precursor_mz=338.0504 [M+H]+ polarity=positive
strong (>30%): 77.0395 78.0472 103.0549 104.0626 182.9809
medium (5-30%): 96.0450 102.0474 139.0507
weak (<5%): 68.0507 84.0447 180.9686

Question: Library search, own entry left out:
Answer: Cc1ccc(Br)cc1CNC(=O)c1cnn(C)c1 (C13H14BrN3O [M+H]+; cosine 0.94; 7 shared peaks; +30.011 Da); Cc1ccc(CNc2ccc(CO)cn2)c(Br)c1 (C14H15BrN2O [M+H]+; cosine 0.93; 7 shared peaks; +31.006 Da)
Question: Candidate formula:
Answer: C14H16BrN3O2
Question: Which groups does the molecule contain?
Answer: urea, benzene ring, aryl bromide
Question: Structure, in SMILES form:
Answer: Cc1cc(CNC(=O)NCc2cccc(C)c2Br)on1
Question: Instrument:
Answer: Bruker timsTOF Pro 2
Question: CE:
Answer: 60 eV
Question: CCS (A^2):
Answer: 166.3
